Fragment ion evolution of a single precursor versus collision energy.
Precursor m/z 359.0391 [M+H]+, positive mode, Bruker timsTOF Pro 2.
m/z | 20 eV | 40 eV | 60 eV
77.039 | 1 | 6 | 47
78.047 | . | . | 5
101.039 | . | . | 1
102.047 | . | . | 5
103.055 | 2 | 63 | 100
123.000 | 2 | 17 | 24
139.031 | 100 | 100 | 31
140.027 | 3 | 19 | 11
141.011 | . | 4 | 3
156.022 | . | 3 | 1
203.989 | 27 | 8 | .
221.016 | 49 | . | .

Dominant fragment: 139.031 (C8H8Cl+) at low energy, 103.055 (C8H7+) at high energy.
Q: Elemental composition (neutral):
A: C15H16Cl2N2O2S
Q: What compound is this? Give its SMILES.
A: CC(NCc1ccc(S(N)(=O)=O)c(Cl)c1)c1cccc(Cl)c1
